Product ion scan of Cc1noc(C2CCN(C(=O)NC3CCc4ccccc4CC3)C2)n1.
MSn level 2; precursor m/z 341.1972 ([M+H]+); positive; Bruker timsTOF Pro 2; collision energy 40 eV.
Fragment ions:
m/z        rel_int %  ion
69.0343    5          C4H5O+
70.0662    14         C4H8N+
80.0500    3          C5H6N+
81.0345    2          C5H5O+
83.0247    2          C3H3N2O+
91.0547    5          C7H7+
97.0765    11         C5H9N2+
98.0607    27         C5H8NO+
105.0707   3          C8H9+
117.0704   12         C9H9+
125.0715   84         C6H9N2O+
130.0783   3          C10H10+
137.0716   3          C7H9N2O+
145.1018   26         C11H13+
154.0983   100        C7H12N3O+
180.0777   32         C8H10N3O2+
